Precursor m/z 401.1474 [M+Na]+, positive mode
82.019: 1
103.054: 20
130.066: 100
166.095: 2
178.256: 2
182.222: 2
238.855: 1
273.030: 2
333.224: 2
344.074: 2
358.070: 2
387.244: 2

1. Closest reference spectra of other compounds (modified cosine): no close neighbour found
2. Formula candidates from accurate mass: C22H22N2O4 (+0.6 ppm), C18H26F3O3P (+2.7 ppm), C9H28Cl2N10S (-3.8 ppm), C14H27Cl2F3N4 (+4.5 ppm), C15H22ClF3N6 (+9.3 ppm); 100 CHNOPSFCl formulas within 10 ppm
3. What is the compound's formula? C22H22N2O4
4. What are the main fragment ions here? 130.066 C9H8N+; 103.054 C8H7+
5. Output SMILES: CC(=O)N1C=Cc2ccccc2C1CC(=O)NC(Cc1ccccc1)C(=O)O
6. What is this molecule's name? 2-[2-(2-acetyl-1,2-dihydroisoquinolin-1-yl)acetamido]-3-phenylpropanoic acid
7. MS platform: Bruker timsTOF Pro 2
8. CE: 60 eV
9. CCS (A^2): 268.9
